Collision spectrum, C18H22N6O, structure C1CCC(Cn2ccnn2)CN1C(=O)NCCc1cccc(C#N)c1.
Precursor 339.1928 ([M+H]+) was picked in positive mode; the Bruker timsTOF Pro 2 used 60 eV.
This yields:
{"data": [[194.1065, 10], [193.1095, 19], [158.0839, 19], [157.0836, 13], [157.0738, 12], [130.0658, 30], [111.0548, 23], [103.0552, 87], [98.0967, 57], [97.0397, 15], [95.0618, 13], [82.0405, 32], [82.0286, 25], [81.0707, 21], [79.0545, 100], [78.0344, 11], [77.0393, 30], [70.0672, 13], [70.0410, 16], [69.0702, 13]]}
